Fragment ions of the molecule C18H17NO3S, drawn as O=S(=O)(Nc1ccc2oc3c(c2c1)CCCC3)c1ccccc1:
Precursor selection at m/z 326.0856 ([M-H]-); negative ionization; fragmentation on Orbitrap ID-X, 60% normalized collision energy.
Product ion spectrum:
93.034=20.0; 185.084=18.9 (C12H11NO-); 186.091=100.0 (C12H12NO-); 234.091=65.5; 262.122=49.9; 298.053=85.5 (C16H12NO3S-); 326.084=33.0 (C18H16NO3S-)
